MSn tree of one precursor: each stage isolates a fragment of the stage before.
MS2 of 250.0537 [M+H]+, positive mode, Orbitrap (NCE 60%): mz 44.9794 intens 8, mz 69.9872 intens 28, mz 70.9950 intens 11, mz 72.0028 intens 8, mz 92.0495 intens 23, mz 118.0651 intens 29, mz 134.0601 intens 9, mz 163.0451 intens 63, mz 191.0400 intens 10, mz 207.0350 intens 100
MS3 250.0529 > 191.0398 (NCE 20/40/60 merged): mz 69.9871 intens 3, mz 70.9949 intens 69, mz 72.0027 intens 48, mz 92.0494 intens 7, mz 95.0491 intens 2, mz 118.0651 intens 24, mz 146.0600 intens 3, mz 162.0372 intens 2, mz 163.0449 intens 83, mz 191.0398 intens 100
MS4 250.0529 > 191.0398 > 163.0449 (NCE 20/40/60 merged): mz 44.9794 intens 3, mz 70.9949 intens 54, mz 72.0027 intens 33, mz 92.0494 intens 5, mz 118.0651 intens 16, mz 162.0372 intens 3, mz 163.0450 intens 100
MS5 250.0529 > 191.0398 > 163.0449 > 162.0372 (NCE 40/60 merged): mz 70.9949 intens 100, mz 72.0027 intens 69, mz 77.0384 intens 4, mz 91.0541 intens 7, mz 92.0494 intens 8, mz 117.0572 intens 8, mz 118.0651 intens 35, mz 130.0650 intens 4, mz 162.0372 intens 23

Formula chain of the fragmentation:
C12H12NO3S+ -(C2H3O2)-> C10H9NOS+ -(CO)-> C9H9NS+ -(H)-> C9H8NS+
formula: C12H11NO3S
smiles: COc1cccc(-c2nc(C)c(C(=O)O)s2)c1
